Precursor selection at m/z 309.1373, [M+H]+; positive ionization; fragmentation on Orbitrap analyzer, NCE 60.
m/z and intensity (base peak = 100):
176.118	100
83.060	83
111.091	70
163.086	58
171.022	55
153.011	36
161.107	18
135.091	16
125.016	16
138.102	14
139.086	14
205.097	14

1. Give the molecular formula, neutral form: C14H20N4O2S
2. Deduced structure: CCOC(=O)C1=C(C)NC(=S)NC1c1cn(CC)nc1C
